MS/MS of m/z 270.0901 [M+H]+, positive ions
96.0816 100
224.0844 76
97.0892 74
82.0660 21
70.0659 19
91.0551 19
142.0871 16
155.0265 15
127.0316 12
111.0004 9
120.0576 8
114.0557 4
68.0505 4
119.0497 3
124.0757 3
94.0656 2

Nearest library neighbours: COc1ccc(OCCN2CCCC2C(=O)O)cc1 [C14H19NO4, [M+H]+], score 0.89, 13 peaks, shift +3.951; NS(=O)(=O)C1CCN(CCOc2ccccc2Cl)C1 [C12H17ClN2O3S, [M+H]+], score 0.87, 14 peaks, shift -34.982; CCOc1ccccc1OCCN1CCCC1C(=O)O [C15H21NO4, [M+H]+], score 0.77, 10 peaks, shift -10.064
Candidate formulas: C10H17ClFNO4 (-0.7 ppm), C8H13F2N3O5 (+1.8 ppm), C13H16ClNO3 (+3.5 ppm), C6H13ClFN7O2 (+9.3 ppm); 27 CHNOPSFCl formulas within 10 ppm
Assigned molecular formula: C13H16ClNO3
Interpreted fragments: 224.0844 C12H15ClNO+; 97.0892 C6H11N+; 96.0816 C6H10N+
Which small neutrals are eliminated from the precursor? CH2O2 (formic acid (or H2O + CO)) to 224.0844
Do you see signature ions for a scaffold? 70.0659 = pyrrolinium (proline/pyrrolidine immonium)
Canonical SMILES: O=C(O)C1CCCN1CCOc1ccc(Cl)cc1
Instrument: Bruker timsTOF Pro 2
Energy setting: 40 eV
